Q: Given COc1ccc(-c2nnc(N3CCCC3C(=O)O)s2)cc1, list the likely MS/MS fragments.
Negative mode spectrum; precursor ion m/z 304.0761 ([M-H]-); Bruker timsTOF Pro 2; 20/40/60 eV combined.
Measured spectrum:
104.027 14, 118.030 42, 132.033 3, 132.036 3, 150.002 12, 217.030 59, 232.055 100 = C11H10N3OS-, 304.076 34 = C14H14N3O3S-.
